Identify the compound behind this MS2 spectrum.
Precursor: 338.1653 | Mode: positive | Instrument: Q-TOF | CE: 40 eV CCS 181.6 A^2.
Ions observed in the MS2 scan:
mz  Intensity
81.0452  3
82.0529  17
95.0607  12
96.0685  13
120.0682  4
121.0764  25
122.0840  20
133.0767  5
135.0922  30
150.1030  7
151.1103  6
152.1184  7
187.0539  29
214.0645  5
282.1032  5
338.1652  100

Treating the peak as [M+H]+ leaves a neutral of 338.1653 - 1.0073 = 337.1580 Da.
Of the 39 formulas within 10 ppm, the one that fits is C15H23N5O2S (+2.3 ppm, RDBE 7).
Annotated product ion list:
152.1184 C8H14N3+, loss of C7H10N2O2S
150.1030 C8H12N3+, loss of C7H12N2O2S
135.0922 C8H11N2+, loss of C7H13N3O2S
133.0767 C8H9N2+, loss of C7H15N3O2S
122.0840 C7H10N2+, loss of C8H14N3O2S
121.0764 C7H9N2+, loss of C8H15N3O2S
96.0685 C5H8N2+, loss of C10H16N3O2S
95.0607 C5H7N2+, loss of C10H17N3O2S
82.0529 C4H6N2+, loss of C11H18N3O2S
Spectrum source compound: CC(C)Cn1cnc(S(=O)(=O)NCC2CCc3nccn3C2)c1, C15H23N5O2S.
